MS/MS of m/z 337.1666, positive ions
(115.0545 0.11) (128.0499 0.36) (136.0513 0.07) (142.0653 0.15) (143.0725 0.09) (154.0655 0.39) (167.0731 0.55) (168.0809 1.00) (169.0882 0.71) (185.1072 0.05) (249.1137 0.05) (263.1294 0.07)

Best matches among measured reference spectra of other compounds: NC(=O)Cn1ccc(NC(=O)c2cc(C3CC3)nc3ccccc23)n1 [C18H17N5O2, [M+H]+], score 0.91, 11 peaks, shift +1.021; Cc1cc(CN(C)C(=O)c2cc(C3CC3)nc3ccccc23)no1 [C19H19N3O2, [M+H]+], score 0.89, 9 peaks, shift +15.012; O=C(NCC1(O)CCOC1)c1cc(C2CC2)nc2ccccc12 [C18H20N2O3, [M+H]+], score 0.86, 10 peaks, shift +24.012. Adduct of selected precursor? [M+H]+. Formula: C19H20N4O2. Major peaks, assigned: 169.0882 C12H11N+; 168.0809 C12H10N+; 167.0731 C12H9N+; 154.0655 C11H8N+; 128.0499 C9H6N+. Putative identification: 2-cyclopropyl-N-[1-(2-methoxyethyl)-1H-pyrazol-3-yl]quinoline-4-carboxamide. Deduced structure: COCCn1ccc(NC(=O)c2cc(C3CC3)nc3ccccc23)n1. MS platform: Bruker timsTOF Pro 2. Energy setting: 60 eV. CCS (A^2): 177.0.
